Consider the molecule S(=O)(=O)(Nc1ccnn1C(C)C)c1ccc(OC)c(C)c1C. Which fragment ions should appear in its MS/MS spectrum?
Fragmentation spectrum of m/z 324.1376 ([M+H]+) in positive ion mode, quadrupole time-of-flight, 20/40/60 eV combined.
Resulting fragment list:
91.0552	10
105.0708	15
121.0658	27
136.0891	32
199.0431	19
216.1140	19
282.0920	100
324.1388	23
